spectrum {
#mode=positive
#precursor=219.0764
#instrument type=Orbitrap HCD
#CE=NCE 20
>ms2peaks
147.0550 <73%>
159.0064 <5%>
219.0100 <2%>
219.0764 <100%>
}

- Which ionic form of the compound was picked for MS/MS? [M+H]+
- What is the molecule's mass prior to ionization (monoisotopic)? 218.0691
- Write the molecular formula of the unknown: C11H10N2O3
- How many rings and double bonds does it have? 8
- What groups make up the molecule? carboxylic acid; benzene ring
- Top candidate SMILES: O=C(O)CCn1ncc(=O)c2ccccc21
- Identify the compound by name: 3-(4-oxocinnolin-1(4H)-yl)propanoic acid
